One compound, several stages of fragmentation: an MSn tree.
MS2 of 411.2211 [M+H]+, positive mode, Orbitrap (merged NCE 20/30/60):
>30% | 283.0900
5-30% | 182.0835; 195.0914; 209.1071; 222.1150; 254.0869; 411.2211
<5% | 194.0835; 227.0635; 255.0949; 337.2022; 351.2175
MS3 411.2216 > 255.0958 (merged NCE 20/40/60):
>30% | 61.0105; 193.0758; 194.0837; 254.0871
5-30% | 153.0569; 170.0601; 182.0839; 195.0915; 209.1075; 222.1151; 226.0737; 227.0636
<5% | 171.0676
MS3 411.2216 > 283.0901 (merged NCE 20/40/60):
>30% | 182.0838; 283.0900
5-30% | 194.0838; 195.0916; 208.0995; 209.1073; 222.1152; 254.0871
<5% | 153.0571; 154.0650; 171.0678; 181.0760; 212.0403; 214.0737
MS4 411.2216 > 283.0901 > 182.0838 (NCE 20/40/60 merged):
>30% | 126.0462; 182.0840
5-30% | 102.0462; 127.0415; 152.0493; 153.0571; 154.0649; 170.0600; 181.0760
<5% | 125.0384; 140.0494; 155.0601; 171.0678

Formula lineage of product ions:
C23H31N4OS+ -(C8H16N2O)-> C15H15N2S+
C23H31N4OS+ -(C7H16N2)-> C16H15N2OS+ -(C4H5OS)-> C12H10N2+
Proposed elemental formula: C23H30N4OS. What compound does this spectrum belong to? 4-{5-[4-(4-PROPYLPIPERAZINE-1-CARBONYL)PHENYL]PYRIDIN-2-YL}THIOMORPHOLINE. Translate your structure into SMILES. c1(-c2ccc(C(=O)N3CCN(CCC)CC3)cc2)ccc(N2CCSCC2)nc1.
